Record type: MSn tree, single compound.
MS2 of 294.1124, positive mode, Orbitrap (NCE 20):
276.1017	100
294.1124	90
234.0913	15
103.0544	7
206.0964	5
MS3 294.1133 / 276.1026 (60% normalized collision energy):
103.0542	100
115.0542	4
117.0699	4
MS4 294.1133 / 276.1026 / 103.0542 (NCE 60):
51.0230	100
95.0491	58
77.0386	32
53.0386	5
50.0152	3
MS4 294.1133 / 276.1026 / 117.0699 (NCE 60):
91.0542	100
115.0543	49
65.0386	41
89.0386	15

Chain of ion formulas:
C18H16NO3+, minus H2O gives C18H14NO2+
adduct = [M+H]+
formula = C18H15NO3
name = oxaprozin
smiles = O=C(O)CCc1nc(-c2ccccc2)c(-c2ccccc2)o1
